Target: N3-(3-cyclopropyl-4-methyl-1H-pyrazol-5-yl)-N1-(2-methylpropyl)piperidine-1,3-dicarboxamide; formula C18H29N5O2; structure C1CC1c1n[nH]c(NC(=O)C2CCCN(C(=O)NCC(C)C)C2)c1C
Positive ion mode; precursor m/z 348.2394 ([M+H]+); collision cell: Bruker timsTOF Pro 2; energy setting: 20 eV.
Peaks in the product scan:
348.240  319 C18H30N5O2+; 275.151  161 C14H19N4O2+; 249.172  999 C13H21N4O+; 211.145  487 C11H19N2O2+; 183.150  21 C10H19N2O+; 164.083  26 C8H10N3O+; 150.103  39 C8H12N3+; 138.103  105 C7H12N3+; 112.076  26 C6H10NO+; 84.080  21 C5H10N+
CCS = 187.6
